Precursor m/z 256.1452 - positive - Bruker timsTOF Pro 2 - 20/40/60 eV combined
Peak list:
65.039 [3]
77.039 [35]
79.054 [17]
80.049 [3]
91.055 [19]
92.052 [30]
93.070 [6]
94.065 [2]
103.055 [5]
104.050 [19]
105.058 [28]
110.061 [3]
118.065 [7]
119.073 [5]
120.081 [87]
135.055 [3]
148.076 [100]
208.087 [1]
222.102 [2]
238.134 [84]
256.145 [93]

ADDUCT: [M+H]+
FORMULA: C15H17N3O
NAME: 3-(dimethylamino)-N-(3-methylpyridin-2-yl)benzamide
SMILES: Cc1cccnc1NC(=O)c1cccc(N(C)C)c1
